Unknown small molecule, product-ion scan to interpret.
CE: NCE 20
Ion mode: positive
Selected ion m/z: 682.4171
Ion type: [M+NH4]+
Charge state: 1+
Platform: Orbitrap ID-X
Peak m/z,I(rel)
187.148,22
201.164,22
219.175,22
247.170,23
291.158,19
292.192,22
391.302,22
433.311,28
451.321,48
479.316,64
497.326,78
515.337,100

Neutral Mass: 664.3823
Precursor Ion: C36H60NO11+
Fragments: 515.337 C31H47O6+; 497.326 C31H45O5+; 479.316 C31H43O4+; 451.321 C30H43O3+; 433.311 C30H41O2+
Formula: C36H56O11
Rdbe: 9
Class: Lipids and lipid-like molecules > Prenol lipids > Triterpenoids
Np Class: Terpenoids / Triterpenoids / Oleanane triterpenoids
Groups: carboxylic acid; ester; alcohol; methoxy; glycoside
Smiles: COC(=O)C1(C)CCC2(C(=O)O)CCC3(C)C(=CCC4C5(C)CC(O)C(OC6OCC(O)C(O)C6O)C(C)(CO)C5CCC43C)C2C1
Name: Esculentoside B
